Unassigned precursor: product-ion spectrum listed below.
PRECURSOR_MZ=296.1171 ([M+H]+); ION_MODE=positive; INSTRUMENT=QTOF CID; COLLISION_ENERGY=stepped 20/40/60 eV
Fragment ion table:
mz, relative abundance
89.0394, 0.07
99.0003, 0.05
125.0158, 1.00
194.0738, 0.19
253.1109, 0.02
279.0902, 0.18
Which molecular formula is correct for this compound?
C14H18ClN3O2
Identify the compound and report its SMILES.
NC(=O)NC(=O)CCN(Cc1ccc(Cl)cc1)C1CC1
